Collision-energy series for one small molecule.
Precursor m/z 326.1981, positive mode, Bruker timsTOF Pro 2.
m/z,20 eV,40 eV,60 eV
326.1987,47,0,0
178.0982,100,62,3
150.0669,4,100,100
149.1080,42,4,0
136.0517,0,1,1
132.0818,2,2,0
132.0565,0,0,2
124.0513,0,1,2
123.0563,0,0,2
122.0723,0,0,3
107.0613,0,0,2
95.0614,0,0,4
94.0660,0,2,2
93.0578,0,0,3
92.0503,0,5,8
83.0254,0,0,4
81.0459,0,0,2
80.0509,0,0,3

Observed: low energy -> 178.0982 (C9H12N3O+) base peak; high energy -> 150.0669 (C7H8N3O+) base peak.
Ionized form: [M+H]+. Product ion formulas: 178.0982 C9H12N3O+, 150.0669 C7H8N3O+, 149.1080 C9H13N2+. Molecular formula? C18H23N5O. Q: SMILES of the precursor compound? Cn1nc(C2CCC2)cc1NC(=O)N(Cc1cccnc1)C1CC1.
